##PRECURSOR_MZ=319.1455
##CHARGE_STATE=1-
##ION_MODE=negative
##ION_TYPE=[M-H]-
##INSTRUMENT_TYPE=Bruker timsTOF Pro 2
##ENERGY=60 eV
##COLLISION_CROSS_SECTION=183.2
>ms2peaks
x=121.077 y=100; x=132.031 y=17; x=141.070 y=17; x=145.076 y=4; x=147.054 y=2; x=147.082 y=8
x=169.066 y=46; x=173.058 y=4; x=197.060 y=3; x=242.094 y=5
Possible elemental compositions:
C14H25ClF4O (-0.7 ppm), C20H20N2O2 (+0.9 ppm), C15H23F3N2S (-2.0 ppm), C15H21ClN6 (+3.6 ppm); 36 CHNOPSFCl formulas within 10 ppm
Formula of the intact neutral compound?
C20H20N2O2
Label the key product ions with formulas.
169.066 C12H9O-; 132.031 C7H4N2O-; 121.077 C7H9N2-
Which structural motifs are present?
amide; benzene ring; pyridine; furan
Structure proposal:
Cc1ccnc(C)c1NC(=O)Cc1coc2cc3c(cc12)CCC3
